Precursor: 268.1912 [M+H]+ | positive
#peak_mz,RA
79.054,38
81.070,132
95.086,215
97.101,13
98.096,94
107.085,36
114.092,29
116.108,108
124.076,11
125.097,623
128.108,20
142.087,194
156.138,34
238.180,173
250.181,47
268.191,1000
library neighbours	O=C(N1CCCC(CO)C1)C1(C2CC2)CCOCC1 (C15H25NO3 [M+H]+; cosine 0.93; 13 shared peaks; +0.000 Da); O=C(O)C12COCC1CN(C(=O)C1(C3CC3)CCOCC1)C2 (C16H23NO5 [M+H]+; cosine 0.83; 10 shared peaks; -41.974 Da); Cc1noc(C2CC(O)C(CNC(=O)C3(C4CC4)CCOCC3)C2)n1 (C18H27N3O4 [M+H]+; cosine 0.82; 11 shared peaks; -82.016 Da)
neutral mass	267.1834
candidate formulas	C15H25NO3 (+1.8 ppm), C12H26FNO4 (-2.5 ppm), C13H27F2NS (+2.6 ppm), C9H26N5O2P (+5.7 ppm), C8H22FN7O2 (+7.6 ppm); 8 CHNOPSFCl formulas within 10 ppm
formula	C15H25NO3
precursor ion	C15H26NO3+
neutral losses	H2O (water) to 250.181, CH2O (formaldehyde) to 238.180
smiles	C1(C2(C(=O)N3CC(O)C(C)(C)C3)CCOCC2)CC1
instrument	Bruker timsTOF Pro 2
collision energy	20 eV
ccs	160.5
